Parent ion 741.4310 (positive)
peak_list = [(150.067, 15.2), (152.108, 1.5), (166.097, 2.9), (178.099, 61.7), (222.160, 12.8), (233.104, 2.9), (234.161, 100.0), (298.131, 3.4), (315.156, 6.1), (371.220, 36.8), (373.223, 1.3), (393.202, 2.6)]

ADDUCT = [2M+H]+
FORMULA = C19H26N6O2
FRAGMENTS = 371.220 C19H27N6O2+, 234.161 C13H20N3O+, 178.099 C9H12N3O+
GROUPS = amide, lactam, pyrazole
SMILES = Cc1cnc(C(=O)NCC2CC(=O)N(C(C)(C)C)C2c2cnn(C)c2)cn1
INSTRUMENT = Bruker timsTOF Pro 2
COLLISION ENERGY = 40 eV
CCS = 282.8
